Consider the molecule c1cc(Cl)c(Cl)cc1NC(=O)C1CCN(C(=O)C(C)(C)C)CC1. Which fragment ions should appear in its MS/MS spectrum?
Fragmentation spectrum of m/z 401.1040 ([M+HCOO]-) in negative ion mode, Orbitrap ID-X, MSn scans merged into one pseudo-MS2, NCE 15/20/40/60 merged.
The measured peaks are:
x:41.9983 | I:5
x:93.0343 | I:11
x:100.0766 | I:21
x:123.9958 | I:2
x:125.0355 | I:2
x:159.9722 | I:64
x:166.1233 | I:7
x:168.1390 | I:4
x:194.1182 | I:9
x:254.0140 | I:3
x:355.0982 | I:100
